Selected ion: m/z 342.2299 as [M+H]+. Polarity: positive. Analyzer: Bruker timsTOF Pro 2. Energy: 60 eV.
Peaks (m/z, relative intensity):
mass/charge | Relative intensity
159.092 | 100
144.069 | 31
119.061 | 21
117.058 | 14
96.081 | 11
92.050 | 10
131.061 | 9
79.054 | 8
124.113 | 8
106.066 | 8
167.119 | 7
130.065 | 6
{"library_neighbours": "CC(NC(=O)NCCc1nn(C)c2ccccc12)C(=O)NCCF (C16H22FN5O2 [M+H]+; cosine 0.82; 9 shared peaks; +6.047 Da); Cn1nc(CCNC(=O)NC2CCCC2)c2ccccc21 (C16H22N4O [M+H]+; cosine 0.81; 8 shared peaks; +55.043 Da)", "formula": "C19H27N5O", "fragments": "159.092 C10H11N2+; 144.069 C9H8N2+; 131.061 C8H7N2+; 119.061 C7H7N2+; 117.058 C8H7N+; 96.081 C6H10N+; 92.050 C6H6N+; 79.054 C6H7+", "smiles": "CN1CCC2(CCN(C(=O)NCCc3nn(C)c4ccccc34)C2)C1"}
